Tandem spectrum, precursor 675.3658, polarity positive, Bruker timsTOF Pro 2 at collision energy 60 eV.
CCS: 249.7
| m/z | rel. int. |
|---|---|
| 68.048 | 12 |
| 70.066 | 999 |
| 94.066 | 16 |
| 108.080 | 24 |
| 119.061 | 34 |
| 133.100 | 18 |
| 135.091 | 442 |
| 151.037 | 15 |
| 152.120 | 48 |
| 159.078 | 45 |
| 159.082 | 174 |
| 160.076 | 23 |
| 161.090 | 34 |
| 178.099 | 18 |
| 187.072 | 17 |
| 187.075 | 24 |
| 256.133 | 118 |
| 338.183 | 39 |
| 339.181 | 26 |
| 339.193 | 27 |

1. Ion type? [2M+H]+
2. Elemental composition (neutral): C20H23N3O2
3. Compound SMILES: Cc1cc2occ(CC(=O)N3CCCC3c3cnn(C)c3)c2cc1C
